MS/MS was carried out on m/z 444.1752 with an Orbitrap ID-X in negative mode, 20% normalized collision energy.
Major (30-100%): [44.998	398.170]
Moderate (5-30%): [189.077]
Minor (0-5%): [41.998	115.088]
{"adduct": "[M+HCOO]-", "neutral_mass": "399.1770", "formula": "C19H24F3N3O3", "smiles": "FC(F)(F)c1ccc(C(=O)N2CCC(C(=O)N(CC(N)=O)C(C)C)CC2)cc1"}
